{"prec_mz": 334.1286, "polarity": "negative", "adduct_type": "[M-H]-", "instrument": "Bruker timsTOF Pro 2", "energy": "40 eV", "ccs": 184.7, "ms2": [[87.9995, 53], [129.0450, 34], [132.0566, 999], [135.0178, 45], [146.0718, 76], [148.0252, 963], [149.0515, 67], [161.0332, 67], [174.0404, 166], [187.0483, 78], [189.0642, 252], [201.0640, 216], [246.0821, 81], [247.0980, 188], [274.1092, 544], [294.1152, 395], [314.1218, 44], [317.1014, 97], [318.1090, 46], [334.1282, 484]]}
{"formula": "C16H16F3N5", "smiles": "C1CCC(c2ncc(C(F)(F)F)[nH]2)CN1c1nc(C)ccc1C#N", "name": "6-methyl-2-{3-[5-(trifluoromethyl)-1H-imidazol-2-yl]piperidin-1-yl}pyridine-3-carbonitrile"}
